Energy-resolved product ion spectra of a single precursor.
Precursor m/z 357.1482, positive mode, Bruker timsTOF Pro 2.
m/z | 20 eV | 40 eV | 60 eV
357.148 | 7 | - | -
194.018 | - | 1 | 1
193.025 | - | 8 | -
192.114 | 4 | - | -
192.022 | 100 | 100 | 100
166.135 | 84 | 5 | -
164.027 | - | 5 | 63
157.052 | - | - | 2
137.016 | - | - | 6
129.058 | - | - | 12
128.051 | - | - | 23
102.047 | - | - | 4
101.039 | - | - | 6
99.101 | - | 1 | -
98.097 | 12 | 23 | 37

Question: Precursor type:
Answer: [M+H]+
Question: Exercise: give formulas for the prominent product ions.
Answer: 192.022 C10H7ClNO+, 166.135 C9H16N3+, 164.027 C9H7ClN+, 129.058 C9H7N+, 128.051 C9H6N+, 98.097 C6H12N+
Question: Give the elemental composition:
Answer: C19H21ClN4O
Question: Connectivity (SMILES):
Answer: Cc1[nH]c2ccc(Cl)cc2c1C(=O)N1CCC(Cn2cccn2)CC1
